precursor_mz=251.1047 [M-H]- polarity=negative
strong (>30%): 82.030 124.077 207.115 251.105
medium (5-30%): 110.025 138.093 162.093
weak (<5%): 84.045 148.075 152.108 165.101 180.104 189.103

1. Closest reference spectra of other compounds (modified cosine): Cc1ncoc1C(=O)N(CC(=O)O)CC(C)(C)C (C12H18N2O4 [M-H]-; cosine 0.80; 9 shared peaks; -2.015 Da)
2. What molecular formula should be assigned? C12H16N2O4
3. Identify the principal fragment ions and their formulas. 207.115 C11H15N2O2-, 138.093 C8H12NO-, 124.077 C7H10NO-, 110.025 C5H4NO2-, 82.030 C4H4NO-
4. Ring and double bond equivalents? 6
5. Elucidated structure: Cc1ncoc1C(=O)N1CCCC(C)C1C(=O)O
6. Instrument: Bruker timsTOF Pro 2
7. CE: 20 eV
8. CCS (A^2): 156.2
